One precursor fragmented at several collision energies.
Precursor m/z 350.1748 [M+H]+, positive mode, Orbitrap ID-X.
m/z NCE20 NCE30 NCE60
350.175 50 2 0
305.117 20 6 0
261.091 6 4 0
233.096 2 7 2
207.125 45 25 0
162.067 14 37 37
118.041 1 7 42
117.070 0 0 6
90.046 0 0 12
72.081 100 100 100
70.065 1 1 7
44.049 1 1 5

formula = C22H23NO3
smiles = CN(C)CCOC(=O)c1ccc(COc2cccc3ccccc23)cc1
